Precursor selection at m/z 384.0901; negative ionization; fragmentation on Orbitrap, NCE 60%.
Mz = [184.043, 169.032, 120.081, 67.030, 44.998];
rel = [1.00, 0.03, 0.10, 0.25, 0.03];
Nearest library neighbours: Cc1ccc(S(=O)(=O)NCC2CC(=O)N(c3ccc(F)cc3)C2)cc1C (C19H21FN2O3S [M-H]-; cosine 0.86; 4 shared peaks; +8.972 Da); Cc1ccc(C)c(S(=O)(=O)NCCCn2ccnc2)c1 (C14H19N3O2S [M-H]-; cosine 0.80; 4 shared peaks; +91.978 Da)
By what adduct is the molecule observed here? [M+Cl]-
Molecular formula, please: C15H19N5O3S
Ion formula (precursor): C15H19ClN5O3S-
Candidate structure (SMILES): Cc1ccc(S(=O)(=O)NCc2nnc3n2CCN(C)C3=O)c(C)c1
